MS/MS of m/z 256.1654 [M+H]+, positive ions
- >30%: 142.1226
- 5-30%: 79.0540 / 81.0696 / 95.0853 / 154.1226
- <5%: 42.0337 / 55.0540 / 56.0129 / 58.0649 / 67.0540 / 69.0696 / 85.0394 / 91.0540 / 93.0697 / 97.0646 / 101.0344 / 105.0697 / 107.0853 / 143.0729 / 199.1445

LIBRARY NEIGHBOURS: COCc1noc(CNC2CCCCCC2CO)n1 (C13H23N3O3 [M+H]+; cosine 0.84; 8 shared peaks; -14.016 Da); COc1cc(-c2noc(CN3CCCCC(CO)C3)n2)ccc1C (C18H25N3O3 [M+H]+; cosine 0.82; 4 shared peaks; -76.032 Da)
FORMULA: C12H21N3O3
PRECURSOR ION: C12H22N3O3+
FRAGMENTS: 154.1226 C9H16NO+, 142.1226 C8H16NO+, 107.0853 C8H11+, 101.0344 C3H5N2O2+, 95.0853 C7H11+, 81.0696 C6H9+, 79.0540 C6H7+, 67.0540 C5H7+
SMILES: CNC(=O)NCC(=O)N1CCC2(CCOCC2)C1
INSTRUMENT: Orbitrap ID-X
COLLISION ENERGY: NCE 60
